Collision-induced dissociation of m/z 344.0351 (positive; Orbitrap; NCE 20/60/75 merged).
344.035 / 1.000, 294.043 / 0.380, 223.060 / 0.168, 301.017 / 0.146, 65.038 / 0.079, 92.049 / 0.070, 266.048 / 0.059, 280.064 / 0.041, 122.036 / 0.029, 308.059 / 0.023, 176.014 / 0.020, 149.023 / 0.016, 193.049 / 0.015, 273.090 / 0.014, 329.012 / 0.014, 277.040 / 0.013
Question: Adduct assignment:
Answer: [M+H]+
Question: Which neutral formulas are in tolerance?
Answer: C17H11Cl2N3O (-0.3 ppm), C7H13F4N3O4S2 (-1.6 ppm), C8H9F3N5O5P (-4.4 ppm); 57 CHNOPSFCl formulas within 5 ppm
Question: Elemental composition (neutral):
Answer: C17H11Cl2N3O
Question: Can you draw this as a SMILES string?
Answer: Cn1c(=O)c(-c2nc3ccccc3[nH]2)c(Cl)c2cc(Cl)ccc21
Question: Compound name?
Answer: 3-(1H-benzimidazol-2-yl)-4,6-dichloro-1-methyl-2(1H)-quinolinone
